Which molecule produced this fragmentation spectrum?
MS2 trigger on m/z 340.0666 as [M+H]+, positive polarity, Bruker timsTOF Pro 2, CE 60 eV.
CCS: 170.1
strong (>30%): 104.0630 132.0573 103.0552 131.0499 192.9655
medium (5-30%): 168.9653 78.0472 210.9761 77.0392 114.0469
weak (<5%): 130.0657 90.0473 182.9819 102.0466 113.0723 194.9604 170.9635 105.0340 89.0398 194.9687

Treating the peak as [M+H]+ leaves a neutral of 340.0666 - 1.0073 = 339.0593 Da.
Allowing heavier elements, C14H18BrN3O2 fits at +3.2 ppm (RDBE 7).
MS2 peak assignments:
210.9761 C9H8BrO+, loss of C5H11N3O
192.9655 C9H6Br+, loss of C5H13N3O2
168.9653 C7H6Br+, loss of C7H13N3O2
131.0499 C9H7O+, loss of C5H12BrN3O
130.0657 C9H8N+, loss of C5H11BrN2O2
114.0469 C9H6+, loss of C5H13BrN3O2
104.0630 C8H8+, loss of C6H11BrN3O2
103.0552 C8H7+, loss of C6H12BrN3O2
77.0392 C6H5+, loss of C8H14BrN3O2; phenyl
Fragments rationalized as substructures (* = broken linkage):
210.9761 *C(=O)c1cc(Br)ccc1CC
168.9653 *Cc1ccc(Br)cc1*
131.0499 *C(=O)c1cc(*)ccc1CC
104.0630 *c1ccc(CC)c(*)c1
It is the C14H18BrN3O2 compound drawn as Brc1ccc(CC)c(C(=O)N2CC(NC(=O)NC)C2)c1.
